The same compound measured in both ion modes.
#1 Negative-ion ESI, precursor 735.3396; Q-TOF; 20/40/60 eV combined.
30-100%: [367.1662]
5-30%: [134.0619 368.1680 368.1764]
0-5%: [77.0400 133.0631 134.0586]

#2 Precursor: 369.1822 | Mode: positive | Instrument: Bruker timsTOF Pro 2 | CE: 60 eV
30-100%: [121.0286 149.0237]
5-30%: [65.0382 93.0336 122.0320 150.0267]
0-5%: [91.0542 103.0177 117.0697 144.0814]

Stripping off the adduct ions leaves 368.1734 from 735.3396 as [2M-H]-; 368.1749 from 369.1822 as [M+H]+.
Formula: C21H24N2O4
Fragments: from the [2M-H]- precursor, 367.1662 C21H23N2O4-, 134.0619 C8H8NO-
Smiles: CN(CC1OCCN(C)C1c1ccccc1)C(=O)c1cccc(C(=O)O)c1
